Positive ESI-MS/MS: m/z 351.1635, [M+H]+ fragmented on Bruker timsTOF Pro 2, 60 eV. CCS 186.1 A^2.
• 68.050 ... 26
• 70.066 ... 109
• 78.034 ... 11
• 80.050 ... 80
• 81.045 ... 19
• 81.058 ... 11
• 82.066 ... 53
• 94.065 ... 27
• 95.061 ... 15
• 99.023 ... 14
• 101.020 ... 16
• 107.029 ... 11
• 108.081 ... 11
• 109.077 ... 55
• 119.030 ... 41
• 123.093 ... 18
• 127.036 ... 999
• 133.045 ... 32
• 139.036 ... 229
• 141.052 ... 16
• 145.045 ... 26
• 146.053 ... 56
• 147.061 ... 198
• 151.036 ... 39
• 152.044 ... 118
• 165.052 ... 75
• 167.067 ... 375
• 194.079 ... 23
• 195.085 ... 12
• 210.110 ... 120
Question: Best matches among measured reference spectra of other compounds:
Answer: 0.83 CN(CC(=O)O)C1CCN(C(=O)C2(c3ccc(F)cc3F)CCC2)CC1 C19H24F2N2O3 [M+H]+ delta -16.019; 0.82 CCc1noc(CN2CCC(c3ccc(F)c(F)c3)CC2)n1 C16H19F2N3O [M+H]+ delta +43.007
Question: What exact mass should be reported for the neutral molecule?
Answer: 350.1554
Question: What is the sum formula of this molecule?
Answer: C17H20F2N4O2
Question: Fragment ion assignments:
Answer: 210.110 C12H14F2N+; 167.067 C10H9F2+; 165.052 C10H7F2+; 152.044 C6H6N3O2+; 147.061 C10H8F+; 139.036 C8H5F2+; 127.036 C7H5F2+; 70.066 C4H8N+
Question: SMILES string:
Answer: C1(c2cccc(F)c2F)CCN(CCc2cn(CC(=O)O)nn2)CC1
